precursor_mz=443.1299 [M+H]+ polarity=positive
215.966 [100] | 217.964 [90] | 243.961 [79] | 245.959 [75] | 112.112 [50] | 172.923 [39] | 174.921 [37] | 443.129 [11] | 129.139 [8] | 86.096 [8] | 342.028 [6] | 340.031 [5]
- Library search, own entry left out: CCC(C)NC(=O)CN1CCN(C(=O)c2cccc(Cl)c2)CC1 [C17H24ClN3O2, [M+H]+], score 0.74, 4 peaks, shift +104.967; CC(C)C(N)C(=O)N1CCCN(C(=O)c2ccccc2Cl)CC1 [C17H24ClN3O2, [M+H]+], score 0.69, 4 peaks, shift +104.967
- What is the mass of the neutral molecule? 442.1216
- So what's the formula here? C18H27BrN4O4
- Note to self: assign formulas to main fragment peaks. 243.961 C8H7BrNO3+; 215.966 C7H7BrNO2+; 112.112 C7H14N+
- Best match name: (2R)-2-{2-[1-(5-bromofuran-2-yl)-N-methylformamido]acetamido}-N-[2-(piperidin-1-yl)ethyl]propanamide
- Propose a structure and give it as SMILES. CC(NC(=O)CN(C)C(=O)c1ccc(Br)o1)C(=O)NCCN1CCCCC1
- Instrument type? Bruker timsTOF Pro 2
- Collision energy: 40 eV
- CCS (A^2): 190.1
